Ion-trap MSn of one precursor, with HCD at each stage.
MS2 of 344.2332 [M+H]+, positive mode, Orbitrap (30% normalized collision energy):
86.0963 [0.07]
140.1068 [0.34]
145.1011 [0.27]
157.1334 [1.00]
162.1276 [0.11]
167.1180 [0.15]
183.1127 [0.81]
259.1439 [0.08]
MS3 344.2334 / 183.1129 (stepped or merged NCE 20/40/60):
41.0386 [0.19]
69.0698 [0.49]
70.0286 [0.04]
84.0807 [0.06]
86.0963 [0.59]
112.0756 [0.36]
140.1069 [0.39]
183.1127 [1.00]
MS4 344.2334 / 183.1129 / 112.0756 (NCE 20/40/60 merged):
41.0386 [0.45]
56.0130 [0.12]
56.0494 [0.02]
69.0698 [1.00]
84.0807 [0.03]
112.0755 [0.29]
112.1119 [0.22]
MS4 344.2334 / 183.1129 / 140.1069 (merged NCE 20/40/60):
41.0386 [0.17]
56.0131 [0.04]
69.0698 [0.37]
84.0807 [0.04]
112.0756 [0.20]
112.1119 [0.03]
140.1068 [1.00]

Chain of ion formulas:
C20H30N3O2+, minus C11H15N gives C9H15N2O2+, minus C3H5NO gives C6H10NO+
C20H30N3O2+, minus C11H15N gives C9H15N2O2+, minus CHNO gives C8H14NO+
FORMULA	C20H29N3O2
SMILES	O=C(NCCC(=O)N1CCCCC1)NCC1CCCc2ccccc21
